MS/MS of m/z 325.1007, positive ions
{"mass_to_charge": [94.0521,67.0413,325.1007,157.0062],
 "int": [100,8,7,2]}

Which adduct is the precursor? [M+H]+
Monoisotopic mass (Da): 324.0932
Empirical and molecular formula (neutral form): C18H16N2O2S
What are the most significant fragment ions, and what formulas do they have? 94.0521 C5H6N2+
Structural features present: sulfonamide, benzene ring, pyridine
Which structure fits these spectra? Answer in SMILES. Cc1ccc(-c2ccc(S(=O)(=O)Nc3cccnc3)cc2)cc1
Which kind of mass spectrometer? Orbitrap ID-X
Energy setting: 45% (normalized)
